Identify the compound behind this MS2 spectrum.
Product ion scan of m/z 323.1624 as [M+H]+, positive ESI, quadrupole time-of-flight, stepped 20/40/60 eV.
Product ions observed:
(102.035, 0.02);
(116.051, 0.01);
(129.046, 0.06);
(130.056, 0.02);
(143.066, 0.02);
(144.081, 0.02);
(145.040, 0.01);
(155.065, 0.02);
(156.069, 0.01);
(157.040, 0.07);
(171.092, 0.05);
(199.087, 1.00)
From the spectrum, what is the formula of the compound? C17H18N6O
Structure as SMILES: N#Cc1cc(C(=O)Nc2n[nH]c(C3CC3)n2)ccc1N1CCCC1
